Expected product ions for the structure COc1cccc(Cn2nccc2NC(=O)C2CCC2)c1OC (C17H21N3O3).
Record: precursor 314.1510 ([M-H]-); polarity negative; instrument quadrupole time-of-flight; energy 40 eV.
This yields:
strong (>30%): 108.0206 186.0672 202.0623 268.1088
medium (5-30%): 133.0398 134.0356 136.0508 147.0562 164.0817 185.0594 201.0568 240.0781
Ion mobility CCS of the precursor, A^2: 179.5
